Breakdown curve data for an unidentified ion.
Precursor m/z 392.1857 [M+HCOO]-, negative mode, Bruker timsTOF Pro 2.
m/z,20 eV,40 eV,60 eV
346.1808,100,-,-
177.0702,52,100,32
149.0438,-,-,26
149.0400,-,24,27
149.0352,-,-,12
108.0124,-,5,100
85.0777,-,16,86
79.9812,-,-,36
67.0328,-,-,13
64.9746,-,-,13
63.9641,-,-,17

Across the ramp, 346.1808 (C15H28N3O4S-) is the base peak at the low end and 108.0124 (C2H6NO2S-) at the high end.
{"formula": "C15H29N3O4S", "smiles": "CC1(C)OC(C)(C)CC1NC(=O)N1CCN(S(=O)(=O)CC)CC1"}
